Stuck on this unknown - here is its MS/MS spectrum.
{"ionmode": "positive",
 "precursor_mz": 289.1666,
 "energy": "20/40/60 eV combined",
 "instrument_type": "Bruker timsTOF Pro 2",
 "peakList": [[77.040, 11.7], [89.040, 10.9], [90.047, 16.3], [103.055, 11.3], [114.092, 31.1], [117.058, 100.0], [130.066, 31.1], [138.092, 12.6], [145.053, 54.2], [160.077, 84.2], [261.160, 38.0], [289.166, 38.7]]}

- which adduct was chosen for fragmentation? [M+H]+
- What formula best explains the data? C15H20N4O2
- Proposed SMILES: COc1cccc(-n2cc(CN3CCOCC3C)nn2)c1
- Identify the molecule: (3R)-4-{[1-(3-methoxyphenyl)-1H-1,2,3-triazol-4-yl]methyl}-3-methylmorpholine
